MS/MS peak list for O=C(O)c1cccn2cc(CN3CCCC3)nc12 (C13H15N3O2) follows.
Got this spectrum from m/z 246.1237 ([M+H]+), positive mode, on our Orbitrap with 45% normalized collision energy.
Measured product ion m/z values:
(42.034 2) (C2H4N+), (55.054 2) (C4H7+), (70.065 3) (C4H8N+), (84.080 95) (C5H10N+), (104.049 21), (105.044 3), (131.060 100) (C8H7N2+), (146.047 17) (C8H6N2O+), (159.055 3) (C9H7N2O+), (163.050 59) (C8H7N2O2+), (175.050 88) (C9H7N2O2+), (177.066 5) (C9H9N2O2+), (246.123 2) (C13H16N3O2+)
